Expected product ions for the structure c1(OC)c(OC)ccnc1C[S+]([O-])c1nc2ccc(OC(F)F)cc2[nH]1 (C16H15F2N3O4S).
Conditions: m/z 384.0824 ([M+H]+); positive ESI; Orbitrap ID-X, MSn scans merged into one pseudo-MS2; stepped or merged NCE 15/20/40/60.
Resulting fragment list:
strong [>30%]: 200.0375 [C8H10NO3S+]	138.0548 [C7H8NO2+]
medium [5-30%]: 110.0058	167.0035 [C7H5NO2S+]	153.0782 [C8H11NO2+]	139.0085 [C6H5NOS+]	154.0497	110.0599 [C6H8NO+]	168.0654	67.0177	138.0007 [C6H4NOS+]	67.0415
